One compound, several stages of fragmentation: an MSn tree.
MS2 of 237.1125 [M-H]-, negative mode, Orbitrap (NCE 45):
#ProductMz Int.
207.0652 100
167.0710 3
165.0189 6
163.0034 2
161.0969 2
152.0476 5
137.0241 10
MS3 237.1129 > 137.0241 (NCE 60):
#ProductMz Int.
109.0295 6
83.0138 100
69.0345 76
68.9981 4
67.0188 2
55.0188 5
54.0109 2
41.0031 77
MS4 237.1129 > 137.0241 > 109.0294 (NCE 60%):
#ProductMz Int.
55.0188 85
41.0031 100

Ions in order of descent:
C13H17O4- -(C6H12O)-> C7H5O3- -(CO)-> C6H5O2-
formula	C13H18O4
np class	Polyketides > Phloroglucinols > Acyl phloroglucinols
smiles	CCCC(=O)c1c(OC)cc(O)c(CC)c1O
name	Deoxyphomalone
